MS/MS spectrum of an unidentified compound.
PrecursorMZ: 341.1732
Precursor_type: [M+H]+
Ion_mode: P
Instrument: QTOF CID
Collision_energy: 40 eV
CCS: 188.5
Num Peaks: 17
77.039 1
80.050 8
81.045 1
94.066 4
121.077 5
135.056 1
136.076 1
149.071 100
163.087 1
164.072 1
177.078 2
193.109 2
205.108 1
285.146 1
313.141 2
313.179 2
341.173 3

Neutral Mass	340.1648
Precursor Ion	C17H21N6O2+
Formula	C17H20N6O2
Smiles	CCn1c(C)cc2[nH]nc(NC(=O)c3cc(C4CC4)nn3C)c2c1=O
